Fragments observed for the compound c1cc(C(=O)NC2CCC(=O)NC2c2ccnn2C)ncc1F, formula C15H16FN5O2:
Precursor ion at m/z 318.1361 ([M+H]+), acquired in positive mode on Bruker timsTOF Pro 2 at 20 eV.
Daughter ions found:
318.136 40 C15H17FN5O2+
301.110 56 C15H14FN4O2+
283.099 100 C15H12FN4O+
275.140 63
178.098 98 C9H12N3O+
136.076 32
124.020 26 C6H3FNO+
Ion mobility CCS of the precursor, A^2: 174.9
